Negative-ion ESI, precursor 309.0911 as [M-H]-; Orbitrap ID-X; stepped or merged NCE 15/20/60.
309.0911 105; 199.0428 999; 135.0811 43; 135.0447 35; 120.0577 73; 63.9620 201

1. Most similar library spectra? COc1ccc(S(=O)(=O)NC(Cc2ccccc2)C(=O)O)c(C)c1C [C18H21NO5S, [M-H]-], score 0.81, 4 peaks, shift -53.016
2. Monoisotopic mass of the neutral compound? 310.0987
3. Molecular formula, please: C14H18N2O4S
4. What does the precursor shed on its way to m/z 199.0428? C5H6N2O
5. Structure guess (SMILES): COc1c(C)cc(C)cc1S(=O)(=O)Nc1c(C)noc1C
